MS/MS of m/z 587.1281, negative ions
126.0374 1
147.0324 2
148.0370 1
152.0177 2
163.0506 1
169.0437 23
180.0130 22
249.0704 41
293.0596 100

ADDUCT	[2M-H]-
FORMULA	C13H14N2O4S
RDBE	8
SMILES	o1c(CNC(=O)c2cnc(C(C)C)s2)ccc1C(=O)O
INSTRUMENT	Bruker timsTOF Pro 2
COLLISION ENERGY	stepped 20/40/60 eV
CCS	236.4
